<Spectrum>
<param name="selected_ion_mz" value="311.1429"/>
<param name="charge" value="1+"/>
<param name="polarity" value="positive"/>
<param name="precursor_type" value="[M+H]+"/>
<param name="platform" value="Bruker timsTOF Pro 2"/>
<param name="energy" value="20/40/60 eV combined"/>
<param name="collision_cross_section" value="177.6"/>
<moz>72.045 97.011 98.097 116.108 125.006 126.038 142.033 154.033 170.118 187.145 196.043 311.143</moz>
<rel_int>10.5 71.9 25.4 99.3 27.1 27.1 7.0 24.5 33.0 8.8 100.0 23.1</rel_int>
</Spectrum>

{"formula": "C15H22N2O3S", "smiles": "O1C(C)CN(C(=O)CCNC(=O)Cc2cccs2)CC1C"}
